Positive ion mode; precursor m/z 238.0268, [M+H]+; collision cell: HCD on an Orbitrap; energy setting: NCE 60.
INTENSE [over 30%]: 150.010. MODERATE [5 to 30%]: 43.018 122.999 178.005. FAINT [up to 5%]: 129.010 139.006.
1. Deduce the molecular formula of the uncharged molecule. C11H8ClNO3
2. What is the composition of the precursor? C11H9ClNO3+
3. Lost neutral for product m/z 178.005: C2H4O2
4. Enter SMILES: Cc1oc(-c2ccc(Cl)cc2)nc1C(=O)O
